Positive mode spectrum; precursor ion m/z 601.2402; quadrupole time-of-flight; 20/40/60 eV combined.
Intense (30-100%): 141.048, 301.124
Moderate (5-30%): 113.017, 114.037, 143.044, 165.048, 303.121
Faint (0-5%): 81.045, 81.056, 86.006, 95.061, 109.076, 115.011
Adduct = [2M+H]+
Neutral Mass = 300.1157
Formula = C14H16N6S
Smiles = Cc1ccc(-n2nnnc2SCCCc2cn[nH]c2)cc1
